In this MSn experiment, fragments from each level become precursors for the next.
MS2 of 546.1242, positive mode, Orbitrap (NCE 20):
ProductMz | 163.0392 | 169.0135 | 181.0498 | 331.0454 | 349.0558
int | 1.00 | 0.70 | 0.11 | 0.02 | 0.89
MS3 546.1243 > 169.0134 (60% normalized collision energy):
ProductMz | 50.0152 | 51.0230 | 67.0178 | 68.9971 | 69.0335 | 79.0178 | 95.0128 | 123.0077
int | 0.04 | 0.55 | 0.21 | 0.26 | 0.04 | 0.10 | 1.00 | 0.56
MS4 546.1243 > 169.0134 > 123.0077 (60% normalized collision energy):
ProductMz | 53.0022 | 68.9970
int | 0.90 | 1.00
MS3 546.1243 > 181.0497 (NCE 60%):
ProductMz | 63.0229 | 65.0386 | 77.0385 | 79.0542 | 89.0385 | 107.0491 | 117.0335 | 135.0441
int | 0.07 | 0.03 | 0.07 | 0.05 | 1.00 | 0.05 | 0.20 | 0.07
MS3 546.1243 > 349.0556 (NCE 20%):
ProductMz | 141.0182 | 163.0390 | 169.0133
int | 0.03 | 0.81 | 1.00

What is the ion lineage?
C25H24NO13+ -(C18H19NO8)-> C7H5O5+ -(CH2O2)-> C6H3O3+
C25H24NO13+ -(C16H15NO9)-> C9H9O4+
C25H24NO13+ -(C9H11NO4)-> C16H13O9+
Q: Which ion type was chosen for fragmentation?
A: [M+NH4]+
Q: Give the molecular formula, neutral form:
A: C25H20O13
Q: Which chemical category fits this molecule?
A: Organic acids and derivatives > Carboxylic acids and derivatives > Tetracarboxylic acids and derivatives
Q: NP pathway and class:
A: Shikimates and Phenylpropanoids > Phenylpropanoids (C6-C3)
Q: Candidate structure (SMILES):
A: O=C(C=Cc1ccc(O)c(O)c1)OC1C=C(C(=O)O)OC(C(=O)O)C1OC(=O)C=Cc1ccc(O)c(O)c1
Q: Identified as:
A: (2S,3R,4R)-3,4-bis[[(E)-3-(3,4-dihydroxyphenyl)prop-2-enoyl]oxy]-3,4-dihydro-2H-pyran-2,6-dicarboxylic acid
Q: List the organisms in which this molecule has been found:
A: Ipomoea batatas
